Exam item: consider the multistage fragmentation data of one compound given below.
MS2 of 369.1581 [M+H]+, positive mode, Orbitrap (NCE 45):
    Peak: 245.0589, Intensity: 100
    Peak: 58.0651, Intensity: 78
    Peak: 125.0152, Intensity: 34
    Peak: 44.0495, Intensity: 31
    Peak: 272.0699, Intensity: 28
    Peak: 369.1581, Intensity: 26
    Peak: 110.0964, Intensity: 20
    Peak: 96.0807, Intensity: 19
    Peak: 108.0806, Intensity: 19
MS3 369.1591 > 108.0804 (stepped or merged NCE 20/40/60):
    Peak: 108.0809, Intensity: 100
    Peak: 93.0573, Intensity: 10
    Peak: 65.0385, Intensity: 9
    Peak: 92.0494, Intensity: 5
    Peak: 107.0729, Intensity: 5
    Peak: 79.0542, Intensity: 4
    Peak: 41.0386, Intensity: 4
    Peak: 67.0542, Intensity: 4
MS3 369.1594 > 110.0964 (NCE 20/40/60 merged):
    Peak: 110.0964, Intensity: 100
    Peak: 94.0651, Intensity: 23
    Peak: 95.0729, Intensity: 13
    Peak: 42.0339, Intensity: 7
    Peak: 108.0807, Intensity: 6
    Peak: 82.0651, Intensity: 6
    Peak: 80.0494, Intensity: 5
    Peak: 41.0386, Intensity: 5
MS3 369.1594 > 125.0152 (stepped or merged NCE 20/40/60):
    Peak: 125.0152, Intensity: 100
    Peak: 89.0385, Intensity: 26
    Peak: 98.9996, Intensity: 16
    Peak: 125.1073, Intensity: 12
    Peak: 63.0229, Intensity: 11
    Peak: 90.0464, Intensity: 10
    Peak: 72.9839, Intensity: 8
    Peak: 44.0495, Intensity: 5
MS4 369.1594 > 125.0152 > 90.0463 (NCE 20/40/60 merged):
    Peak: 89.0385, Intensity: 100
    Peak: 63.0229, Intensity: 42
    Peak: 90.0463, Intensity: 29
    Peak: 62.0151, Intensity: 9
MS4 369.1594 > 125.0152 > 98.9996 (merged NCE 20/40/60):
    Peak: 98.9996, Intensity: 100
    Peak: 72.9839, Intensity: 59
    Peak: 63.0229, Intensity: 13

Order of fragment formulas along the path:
C19H22ClN6+ -(C12H12ClN5)-> C7H10N+
C19H22ClN6+ -(C12H10ClN5)-> C7H12N+
C19H22ClN6+ -(C12H16N6)-> C7H6Cl+ -(Cl)-> C7H6+
C19H22ClN6+ -(C12H16N6)-> C7H6Cl+ -(C2H2)-> C5H4Cl+
Composition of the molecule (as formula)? C19H21ClN6
Structure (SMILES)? C1C2CN(c3ncnc4c3cnn4Cc3cccc(Cl)c3)CC2CN1C
